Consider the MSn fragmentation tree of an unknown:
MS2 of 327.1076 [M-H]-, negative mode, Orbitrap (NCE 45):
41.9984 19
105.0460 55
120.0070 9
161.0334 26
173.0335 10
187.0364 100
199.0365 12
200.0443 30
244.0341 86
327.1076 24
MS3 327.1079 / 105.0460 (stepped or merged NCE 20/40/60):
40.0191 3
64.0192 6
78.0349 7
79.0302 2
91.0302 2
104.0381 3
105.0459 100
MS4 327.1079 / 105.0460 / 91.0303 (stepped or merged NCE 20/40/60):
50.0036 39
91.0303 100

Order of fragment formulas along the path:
C14H14F3N4O2-, minus C8H9F3N2O2 gives C6H5N2-, minus CH2 gives C5H3N2-
1. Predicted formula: C14H15F3N4O2
2. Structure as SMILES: Cc1nc(C(=O)Nc2cc(C(C)(C)C)no2)cc(C(F)(F)F)n1
